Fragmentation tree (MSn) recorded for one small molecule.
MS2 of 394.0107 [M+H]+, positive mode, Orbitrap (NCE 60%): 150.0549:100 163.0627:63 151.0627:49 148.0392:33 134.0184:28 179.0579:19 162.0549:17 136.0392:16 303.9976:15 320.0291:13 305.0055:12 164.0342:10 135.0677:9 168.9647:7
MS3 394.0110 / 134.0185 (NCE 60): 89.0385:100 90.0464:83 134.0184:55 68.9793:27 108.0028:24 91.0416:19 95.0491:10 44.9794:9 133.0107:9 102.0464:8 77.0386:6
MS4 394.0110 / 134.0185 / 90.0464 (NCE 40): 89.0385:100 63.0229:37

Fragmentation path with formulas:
C17H17BrNO3S+, minus C9H11BrNO3 gives C8H6S+, minus CS gives C7H6+
{"formula": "C17H16BrNO3S", "class": "Methoxybenzenes", "smiles": "COc1cc(OC)ccc1N1C(=O)CSC1c1cccc(Br)c1"}
